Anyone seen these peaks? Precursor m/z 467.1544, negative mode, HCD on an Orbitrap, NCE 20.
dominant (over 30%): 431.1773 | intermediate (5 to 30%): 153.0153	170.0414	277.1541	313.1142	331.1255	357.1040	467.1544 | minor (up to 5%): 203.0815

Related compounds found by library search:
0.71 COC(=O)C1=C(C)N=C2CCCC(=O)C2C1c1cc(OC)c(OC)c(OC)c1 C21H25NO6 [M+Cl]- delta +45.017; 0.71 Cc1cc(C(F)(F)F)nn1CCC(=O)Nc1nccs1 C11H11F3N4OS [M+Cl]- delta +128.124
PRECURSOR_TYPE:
[M+Cl]-
Mass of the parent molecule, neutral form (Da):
432.1861
Elemental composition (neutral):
C23H26F2N2O4
Major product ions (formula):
431.1773 C23H25F2N2O4-; 203.0815 C11H11N2O2-; 153.0153 C8H3F2O-
Neutral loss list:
ClH (hydrogen chloride) to 431.1773
Sum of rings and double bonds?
11
Notes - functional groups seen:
ester; amide; benzene ring; aryl fluoride
SMILES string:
CC(NC(=O)Cc1cc(F)cc(F)c1)C(=O)NC(C(=O)OC(C)(C)C)c1ccccc1
Molecule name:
dapt
